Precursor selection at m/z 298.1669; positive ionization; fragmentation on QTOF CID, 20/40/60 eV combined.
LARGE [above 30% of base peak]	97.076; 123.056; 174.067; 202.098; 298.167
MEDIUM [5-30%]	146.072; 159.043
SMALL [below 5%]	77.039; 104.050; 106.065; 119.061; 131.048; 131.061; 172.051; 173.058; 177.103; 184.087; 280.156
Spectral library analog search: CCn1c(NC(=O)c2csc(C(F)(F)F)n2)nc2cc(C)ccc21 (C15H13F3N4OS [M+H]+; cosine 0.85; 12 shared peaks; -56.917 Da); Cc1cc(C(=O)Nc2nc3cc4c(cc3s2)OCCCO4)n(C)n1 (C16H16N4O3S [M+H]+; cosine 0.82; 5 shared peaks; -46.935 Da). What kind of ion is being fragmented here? [M+H]+. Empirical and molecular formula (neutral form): C16H19N5O. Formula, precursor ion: C16H20N5O+. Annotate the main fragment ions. 202.098 C11H12N3O+, 174.067 C9H8N3O+, 146.072 C8H8N3+, 123.056 C6H7N2O+, 97.076 C5H9N2+. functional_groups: amide; benzene ring; imidazole; pyrazole. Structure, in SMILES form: CCn1c(NC(=O)c2cc(C)nn2C)nc2cc(C)ccc21. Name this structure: N-(1-ethyl-5-methyl-1H-1,3-benzodiazol-2-yl)-1,3-dimethyl-1H-pyrazole-5-carboxamide.
